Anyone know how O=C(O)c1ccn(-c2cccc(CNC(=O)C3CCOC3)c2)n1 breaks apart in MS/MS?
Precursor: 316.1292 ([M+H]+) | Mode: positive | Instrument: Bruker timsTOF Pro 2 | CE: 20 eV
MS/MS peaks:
185.0712 (15), 200.0821 (21), 201.0688 (15), 218.0927 (14), 268.1088 (100), 280.1086 (14), 298.1190 (25), 316.1296 (9).
